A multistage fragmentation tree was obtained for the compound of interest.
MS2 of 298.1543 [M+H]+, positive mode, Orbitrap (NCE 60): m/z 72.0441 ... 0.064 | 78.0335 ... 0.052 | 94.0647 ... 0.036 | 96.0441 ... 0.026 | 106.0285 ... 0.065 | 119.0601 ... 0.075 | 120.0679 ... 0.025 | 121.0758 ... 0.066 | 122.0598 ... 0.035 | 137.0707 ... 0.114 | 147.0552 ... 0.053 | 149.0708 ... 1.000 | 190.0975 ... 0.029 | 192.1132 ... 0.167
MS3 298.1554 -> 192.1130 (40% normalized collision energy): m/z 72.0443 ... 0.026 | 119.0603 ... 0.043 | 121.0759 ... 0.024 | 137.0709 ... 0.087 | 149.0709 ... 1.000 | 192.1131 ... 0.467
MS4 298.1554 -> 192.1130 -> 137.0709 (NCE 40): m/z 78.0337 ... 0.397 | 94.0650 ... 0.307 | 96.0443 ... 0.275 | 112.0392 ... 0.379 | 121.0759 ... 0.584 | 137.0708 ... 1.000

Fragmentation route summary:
C17H20N3O2+ -(C7H6O)-> C10H14N3O+ -(C3H5N)-> C7H9N2O+
Formula: C17H19N3O2
Smiles: CN(C)C(=O)c1ccc(N2CCOc3ccccc3C2)nc1
